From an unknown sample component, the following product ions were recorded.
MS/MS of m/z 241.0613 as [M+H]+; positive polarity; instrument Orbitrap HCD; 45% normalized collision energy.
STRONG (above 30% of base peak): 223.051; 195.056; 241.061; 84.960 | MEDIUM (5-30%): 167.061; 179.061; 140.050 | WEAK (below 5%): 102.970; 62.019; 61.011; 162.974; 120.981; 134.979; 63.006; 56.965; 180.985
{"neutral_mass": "240.0535", "precursor_ion": "C13H9N2O3+", "fragments": "223.051 C13H7N2O2+, 195.056 C12H7N2O+, 179.061 C12H7N2+, 167.061 C11H7N2+", "formula": "C13H8N2O3", "rdbe": "11", "smiles": "c12cccnc1c1[nH]cc(C(=O)O)c(=O)c1cc2", "name": "1,4-DPCA"}
